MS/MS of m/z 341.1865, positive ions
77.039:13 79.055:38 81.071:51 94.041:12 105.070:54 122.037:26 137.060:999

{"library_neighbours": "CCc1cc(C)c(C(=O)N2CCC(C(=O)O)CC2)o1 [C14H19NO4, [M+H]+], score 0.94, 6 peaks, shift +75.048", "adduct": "[M+H]+", "candidate_formulas": "C20H24N2O3 (+1.6 ppm), C17H25F5O (-9.8 ppm), C17H34Cl2S (+10.0 ppm); 42 CHNOPSFCl formulas within 10 ppm", "formula": "C20H24N2O3", "fragments": "137.060 C8H9O2+, 105.070 C8H9+, 81.071 C6H9+, 79.055 C6H7+", "smiles": "CCc1oc(C(=O)N2CCCNC(=O)C2Cc2ccccc2)cc1C", "instrument": "Bruker timsTOF Pro 2", "collision_energy": "60 eV", "ccs": "179.7"}
